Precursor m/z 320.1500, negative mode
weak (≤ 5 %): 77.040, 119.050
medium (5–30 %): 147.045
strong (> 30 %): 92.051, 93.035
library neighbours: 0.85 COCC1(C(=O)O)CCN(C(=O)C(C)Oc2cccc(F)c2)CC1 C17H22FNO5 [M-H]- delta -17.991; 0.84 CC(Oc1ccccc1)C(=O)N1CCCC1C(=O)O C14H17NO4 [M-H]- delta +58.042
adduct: [M-H]-
formula: C17H23NO5
fragments: 147.045 C9H7O2-, 119.050 C8H7O-, 93.035 C6H5O-, 92.051 C6H6N-
groups: carboxylic acid, amide, methoxy, benzene ring, piperidine
smiles: c1cccc(OC(C)C(=O)N2CCC(COC)(C(=O)O)CC2)c1
instrument: Bruker timsTOF Pro 2
collision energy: 60 eV
ccs: 181.3
